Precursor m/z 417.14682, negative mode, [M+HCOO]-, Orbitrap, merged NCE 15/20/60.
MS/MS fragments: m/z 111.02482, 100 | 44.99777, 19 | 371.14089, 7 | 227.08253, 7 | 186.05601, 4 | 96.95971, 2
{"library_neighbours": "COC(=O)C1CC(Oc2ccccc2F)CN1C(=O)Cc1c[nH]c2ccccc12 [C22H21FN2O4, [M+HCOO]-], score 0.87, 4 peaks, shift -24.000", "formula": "C20H21FN2O4", "fragments": "371.14089 C20H20FN2O4-, 227.08253 C13H11N2O2-, 186.05601 C11H8NO2-, 111.02482 C6H4FO-, 44.99777 CHO2-", "smiles": "COC(=O)C1CC(Oc2ccccc2F)CN1C(=O)Nc1cccc(C)c1"}
